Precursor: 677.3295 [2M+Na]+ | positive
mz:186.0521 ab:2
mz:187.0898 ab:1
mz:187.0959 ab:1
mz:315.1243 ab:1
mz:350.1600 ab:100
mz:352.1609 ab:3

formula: C17H21N5O2
groups: methoxy, urea, benzene ring, piperazine, pyrimidine
smiles: COc1ccccc1CNC(=O)N1CCN(c2ncccn2)CC1
instrument: Bruker timsTOF Pro 2
collision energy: 60 eV
ccs: 252.7
